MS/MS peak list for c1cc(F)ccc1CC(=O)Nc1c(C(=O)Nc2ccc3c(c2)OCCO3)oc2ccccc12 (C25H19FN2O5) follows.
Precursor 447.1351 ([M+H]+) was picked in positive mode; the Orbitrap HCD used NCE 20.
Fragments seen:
447.1344 2
311.1028 56
296.0719 100
270.0927 4
160.0393 12
152.0705 70
